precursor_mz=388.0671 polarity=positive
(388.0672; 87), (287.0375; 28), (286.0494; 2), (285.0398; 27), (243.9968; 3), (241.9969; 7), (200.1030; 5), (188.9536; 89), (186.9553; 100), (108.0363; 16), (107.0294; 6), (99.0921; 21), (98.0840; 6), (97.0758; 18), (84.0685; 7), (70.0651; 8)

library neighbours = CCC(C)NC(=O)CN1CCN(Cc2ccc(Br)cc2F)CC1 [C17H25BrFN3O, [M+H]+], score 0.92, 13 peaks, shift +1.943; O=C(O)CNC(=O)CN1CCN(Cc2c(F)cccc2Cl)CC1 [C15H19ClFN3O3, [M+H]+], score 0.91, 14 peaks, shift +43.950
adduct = [M+H]+
formula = C15H19BrFN3O3
groups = carboxylic acid, amide, tertiary amine, benzene ring, piperazine, aryl fluoride, aryl bromide
smiles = O=C(O)CNC(=O)CN1CCN(Cc2ccc(Br)cc2F)CC1
instrument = Bruker timsTOF Pro 2
collision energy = stepped 20/40/60 eV
ccs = 176.8
